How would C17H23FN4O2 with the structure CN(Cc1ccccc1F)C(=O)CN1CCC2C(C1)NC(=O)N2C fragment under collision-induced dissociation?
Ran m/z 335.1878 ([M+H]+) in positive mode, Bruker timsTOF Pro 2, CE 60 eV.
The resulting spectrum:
[70.066] 100 C4H8N+; [80.050] 8; [81.058] 6; [82.066] 34 C5H8N+; [83.061] 49 C4H7N2+;
[84.082] 13 C5H10N+; [94.066] 16 C6H8N+; [96.081] 17 C6H10N+; [97.076] 17 C5H9N2+; [99.055] 10 C4H7N2O+;
[109.045] 30 C7H6F+; [111.056] 78 C5H7N2O+; [111.092] 7 C6H11N2+; [112.100] 6 C6H12N2+; [125.071] 76 C6H9N2O+;
[139.087] 17 C7H11N2O+
